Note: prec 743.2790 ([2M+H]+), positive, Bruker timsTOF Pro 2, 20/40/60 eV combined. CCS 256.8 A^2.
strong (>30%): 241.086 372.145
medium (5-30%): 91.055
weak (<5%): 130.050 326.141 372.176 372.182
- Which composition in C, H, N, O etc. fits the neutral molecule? C20H21NO6
- What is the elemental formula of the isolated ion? C40H43N2O12+
- Fragment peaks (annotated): 372.145 C20H22NO6+, 241.086 C15H13O3+, 91.055 C7H7+
- Telltale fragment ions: 91.055 = benzyl/tropylium
- Canonical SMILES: O=C(c1ccc(OCc2ccccc2)c(OC)c1)N1CCOC(C(=O)O)C1
